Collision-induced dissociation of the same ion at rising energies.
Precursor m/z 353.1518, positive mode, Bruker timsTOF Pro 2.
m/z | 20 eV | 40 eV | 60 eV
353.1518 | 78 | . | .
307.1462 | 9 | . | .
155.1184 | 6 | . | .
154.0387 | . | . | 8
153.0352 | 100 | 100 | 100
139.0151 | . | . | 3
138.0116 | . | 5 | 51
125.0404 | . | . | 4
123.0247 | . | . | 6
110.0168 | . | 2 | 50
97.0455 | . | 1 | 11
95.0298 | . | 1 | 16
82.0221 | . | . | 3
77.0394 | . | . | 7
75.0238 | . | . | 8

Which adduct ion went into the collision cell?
[M+H]+
Fragment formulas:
153.0352 C8H6FO2+; 138.0116 C7H3FO2+; 110.0168 C6H3FO+; 97.0455 C6H6F+; 95.0298 C6H4F+
Provide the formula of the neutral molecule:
C17H21FN2O5
SMILES:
COc1cccc(F)c1C(=O)N1CCN(C2(C(=O)O)CCOC2)CC1
